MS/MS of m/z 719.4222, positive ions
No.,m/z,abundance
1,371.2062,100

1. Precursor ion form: [2M+Na]+
2. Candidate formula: C18H28N4O3
3. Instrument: Bruker timsTOF Pro 2
4. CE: 40 eV
5. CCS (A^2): 266.0
